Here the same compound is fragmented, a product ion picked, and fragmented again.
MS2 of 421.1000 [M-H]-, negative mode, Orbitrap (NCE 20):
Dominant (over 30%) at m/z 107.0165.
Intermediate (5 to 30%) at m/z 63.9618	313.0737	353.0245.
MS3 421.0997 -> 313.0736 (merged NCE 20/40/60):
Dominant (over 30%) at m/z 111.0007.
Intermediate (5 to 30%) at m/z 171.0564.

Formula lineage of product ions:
C20H22ClN2O4S- -(C3H8O2S)-> C17H14ClN2O2-
1. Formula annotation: C20H23ClN2O4S
2. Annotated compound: 5-chloro-2-methoxy-N-[1-(propane-1-sulfonyl)-1,2,3,4-tetrahydroquinolin-6-yl]benzamide
3. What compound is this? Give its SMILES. CCCS(=O)(=O)N1CCCc2cc(NC(=O)c3cc(Cl)ccc3OC)ccc21
